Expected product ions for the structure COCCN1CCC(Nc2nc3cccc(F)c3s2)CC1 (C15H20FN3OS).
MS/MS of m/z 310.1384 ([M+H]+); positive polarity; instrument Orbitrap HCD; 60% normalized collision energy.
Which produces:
- s [>30%]: 55.0539, 56.0492, 58.0648, 59.0488, 84.0804, 88.0753, 91.0539, 110.0960, 142.1224, 175.0477
- m [5-30%]: 67.0538, 82.0647, 98.0961, 181.0228, 207.0386
